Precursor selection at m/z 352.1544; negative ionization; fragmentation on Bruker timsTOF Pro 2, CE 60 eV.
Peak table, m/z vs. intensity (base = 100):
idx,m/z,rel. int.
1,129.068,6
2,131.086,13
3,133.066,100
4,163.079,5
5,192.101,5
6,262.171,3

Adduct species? [M-H]-. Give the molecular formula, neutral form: C21H23NO4. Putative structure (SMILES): Cc1cccc(CC(CNC(=O)C2CCOc3ccccc32)C(=O)O)c1.
